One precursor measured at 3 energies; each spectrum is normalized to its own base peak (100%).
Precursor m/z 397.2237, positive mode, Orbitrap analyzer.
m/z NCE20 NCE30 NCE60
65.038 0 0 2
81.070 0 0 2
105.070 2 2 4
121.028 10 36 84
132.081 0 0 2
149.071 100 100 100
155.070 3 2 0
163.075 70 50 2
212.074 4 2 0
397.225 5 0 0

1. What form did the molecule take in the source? [M+H]+
2. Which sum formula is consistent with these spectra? C22H28N4O3
3. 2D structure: CC(C)Oc1ccc(C(=O)N2CCN(C(=O)c3cnn4c3CCCC4)CC2)cc1
